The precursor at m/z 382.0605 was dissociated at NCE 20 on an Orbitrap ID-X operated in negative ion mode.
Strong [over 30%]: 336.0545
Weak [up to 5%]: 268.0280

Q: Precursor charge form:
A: [M+HCOO]-
Q: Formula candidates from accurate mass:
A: C11H11F4N5OS (+0.8 ppm), C15H15NO6S (+0.9 ppm), C14H13FN3O4P (-1.4 ppm), C18H12ClN3O2 (+1.5 ppm); 49 CHNOPSFCl formulas within 5 ppm
Q: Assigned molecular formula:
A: C18H12ClN3O2
Q: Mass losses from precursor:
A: CH2O2 (formic acid from the adduct) to 336.0545
Q: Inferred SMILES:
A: O=C(Nc1ccc(Cl)c(-c2nc3ccccc3[nH]2)c1)c1ccco1
